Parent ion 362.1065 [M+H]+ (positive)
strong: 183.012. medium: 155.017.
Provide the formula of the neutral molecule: C18H19NO5S
RDBE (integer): 10
Can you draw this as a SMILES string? COC(=O)C(Cc1ccccc1)NC(=O)c1cccc(S(C)(=O)=O)c1
Which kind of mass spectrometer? Bruker timsTOF Pro 2
Energy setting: 40 eV
CCS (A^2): 179.1
